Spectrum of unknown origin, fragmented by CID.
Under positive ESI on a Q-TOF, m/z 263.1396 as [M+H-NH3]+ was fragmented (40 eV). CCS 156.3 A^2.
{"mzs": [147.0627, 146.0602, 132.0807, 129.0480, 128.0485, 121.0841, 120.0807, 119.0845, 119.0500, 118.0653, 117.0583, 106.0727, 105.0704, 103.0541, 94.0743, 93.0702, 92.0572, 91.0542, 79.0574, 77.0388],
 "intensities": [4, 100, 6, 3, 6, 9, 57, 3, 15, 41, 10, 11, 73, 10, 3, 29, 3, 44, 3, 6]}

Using [M+H-NH3]+, the arithmetic 263.1396 + 16.0193 gives 279.1589 Da for M.
Filtering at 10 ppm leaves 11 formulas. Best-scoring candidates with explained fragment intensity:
C14H21N3O3 +2.1 ppm, 92%
C12H23F2N3S +2.9 ppm, 53%
C8H22N7O2P +5.8 ppm, 82%
C12H18FN7 -6.8 ppm, 89%
C14H21F4N -7.7 ppm, 37%
m/z 119.0500 fits C8H7O+ from C14H21N3O3 but has no sub-formula in C12H18FN7.
Highest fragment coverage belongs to C14H21N3O3, which deviates by +2.1 ppm and has RDBE 6.
Going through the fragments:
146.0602 C9H8NO+, loss of C5H11NO2
120.0807 C8H10N+, loss of C6H9NO3
119.0500 C8H7O+, loss of C6H12N2O2
118.0653 C8H8N+, loss of C6H11NO3
105.0704 C8H9+, loss of C6H10N2O3
93.0702 C7H9+, loss of C7H10N2O3
91.0542 C7H7+, loss of C7H12N2O3; benzyl/tropylium
What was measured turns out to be CCOCc1ccccc1CNC(=O)NCCC(N)=O, i.e. C14H21N3O3.
